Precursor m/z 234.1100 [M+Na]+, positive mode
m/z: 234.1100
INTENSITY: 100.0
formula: C11H17NO3
precursor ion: C11H17NNaO3+
instrument: Orbitrap ID-X
collision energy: merged NCE 20/30/60
